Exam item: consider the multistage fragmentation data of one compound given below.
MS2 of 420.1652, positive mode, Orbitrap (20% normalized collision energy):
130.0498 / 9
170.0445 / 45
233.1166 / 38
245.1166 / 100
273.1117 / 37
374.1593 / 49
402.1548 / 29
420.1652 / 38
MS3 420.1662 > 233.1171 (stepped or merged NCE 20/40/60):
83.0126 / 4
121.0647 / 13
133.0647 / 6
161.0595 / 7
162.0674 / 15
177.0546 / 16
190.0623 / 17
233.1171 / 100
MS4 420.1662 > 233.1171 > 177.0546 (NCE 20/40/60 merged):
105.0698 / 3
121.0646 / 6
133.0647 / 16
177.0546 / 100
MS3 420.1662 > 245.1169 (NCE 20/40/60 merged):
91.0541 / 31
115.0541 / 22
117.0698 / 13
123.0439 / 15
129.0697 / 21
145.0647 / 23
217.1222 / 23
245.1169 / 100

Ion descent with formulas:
C21H26NO8+ -(C7H9NO5)-> C14H17O3+ -(C4H8)-> C10H9O3+
C21H26NO8+ -(C6H9NO5)-> C15H17O3+
adduct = [M+H]+
formula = C21H25NO8
smiles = C(=O)(O)C(CCC(=O)O)NC(=O)COc1ccc2c(CCCC)cc(=O)oc2c1C
name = EiM07-16978
